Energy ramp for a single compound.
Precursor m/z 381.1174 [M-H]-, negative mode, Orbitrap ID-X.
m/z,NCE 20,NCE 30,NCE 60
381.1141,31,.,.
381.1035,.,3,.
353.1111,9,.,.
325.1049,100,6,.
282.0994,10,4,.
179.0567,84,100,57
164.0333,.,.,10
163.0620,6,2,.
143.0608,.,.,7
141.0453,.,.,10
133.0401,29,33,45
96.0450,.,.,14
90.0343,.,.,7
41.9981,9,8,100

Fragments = 179.0567 C7H7N4O2-; 133.0401 C7H5N2O-; 41.9981 CNO-
Formula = C15H14N10O3
Smiles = Cn1ccnc1C1(CNC(=O)c2ccc(-c3nn[nH]n3)cn2)NC(=O)NC1=O
